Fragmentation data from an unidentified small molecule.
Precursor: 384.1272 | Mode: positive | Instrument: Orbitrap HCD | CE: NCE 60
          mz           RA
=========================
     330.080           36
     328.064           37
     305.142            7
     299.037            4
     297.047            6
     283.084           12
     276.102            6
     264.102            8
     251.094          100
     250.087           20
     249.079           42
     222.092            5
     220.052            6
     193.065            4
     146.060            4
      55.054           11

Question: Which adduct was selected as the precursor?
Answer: [M+H]+
Question: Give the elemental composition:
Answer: C21H21NO4S
Question: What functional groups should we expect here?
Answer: sulfone, benzene ring, pyridine
Question: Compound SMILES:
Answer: c1(S(C)(=O)=O)ccc(OCC2CC2)c(-c2cn(C)c(=O)c3ccccc23)c1
Question: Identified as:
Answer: Trotabresib
